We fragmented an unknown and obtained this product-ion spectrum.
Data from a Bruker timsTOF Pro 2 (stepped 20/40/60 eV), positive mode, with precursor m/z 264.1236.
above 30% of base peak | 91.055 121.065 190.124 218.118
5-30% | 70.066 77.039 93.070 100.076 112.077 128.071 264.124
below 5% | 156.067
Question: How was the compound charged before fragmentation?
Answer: [M+H]+
Question: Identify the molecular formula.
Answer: C14H17NO4
Question: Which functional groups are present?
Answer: carboxylic acid, amide, benzene ring, pyrrolidine
Question: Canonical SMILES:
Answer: C(=O)(COc1ccc(C)cc1)N1CCCC1C(=O)O
